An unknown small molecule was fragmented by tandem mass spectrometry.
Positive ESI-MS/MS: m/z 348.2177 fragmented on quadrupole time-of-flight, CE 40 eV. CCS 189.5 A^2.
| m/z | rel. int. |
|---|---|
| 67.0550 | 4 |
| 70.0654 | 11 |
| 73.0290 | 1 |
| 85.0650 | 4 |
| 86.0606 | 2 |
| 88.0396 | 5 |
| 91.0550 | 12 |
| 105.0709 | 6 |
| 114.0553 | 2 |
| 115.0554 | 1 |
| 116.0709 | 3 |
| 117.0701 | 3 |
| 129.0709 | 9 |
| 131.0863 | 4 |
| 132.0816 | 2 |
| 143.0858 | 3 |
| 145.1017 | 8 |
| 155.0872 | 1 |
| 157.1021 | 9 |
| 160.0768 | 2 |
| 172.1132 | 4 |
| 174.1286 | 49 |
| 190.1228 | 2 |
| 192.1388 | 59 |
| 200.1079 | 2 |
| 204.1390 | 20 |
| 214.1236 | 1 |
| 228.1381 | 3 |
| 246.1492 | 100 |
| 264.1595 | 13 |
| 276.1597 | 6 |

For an [M+H]+ ion, the uncharged species has mass 348.2177 - 1.0073 = 347.2104 Da.
22 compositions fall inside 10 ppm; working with C20H29NO4 (+2.2 ppm; RDBE 7).
Assign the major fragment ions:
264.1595 C15H22NO3+, loss of C5H8O
246.1492 C15H20NO2+, loss of C5H10O2
204.1390 C13H18NO+, loss of C7H12O3
192.1388 C12H18NO+, loss of C8H12O3
174.1286 C12H16N+, loss of C8H14O4
157.1021 C12H13+, loss of C8H17NO4
129.0709 C10H9+, loss of C10H21NO4
91.0550 C7H7+, loss of C13H23NO4; benzyl/tropylium
70.0654 C4H8N+, loss of C16H22O4
Spectrum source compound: O=C(CCOC1CCOCC1)N1CCC(c2ccccc2)C(CO)C1, C20H29NO4.
